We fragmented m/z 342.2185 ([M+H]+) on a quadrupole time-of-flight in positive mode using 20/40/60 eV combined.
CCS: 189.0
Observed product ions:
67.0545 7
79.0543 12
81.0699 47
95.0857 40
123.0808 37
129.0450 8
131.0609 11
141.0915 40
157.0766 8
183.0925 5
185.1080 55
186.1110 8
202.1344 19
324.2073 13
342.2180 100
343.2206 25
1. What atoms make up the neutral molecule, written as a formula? C20H27N3O2
2. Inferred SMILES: CC1CCC(CCC(=O)NC2CCN(c3ccc(C#N)cc3)CC2)O1
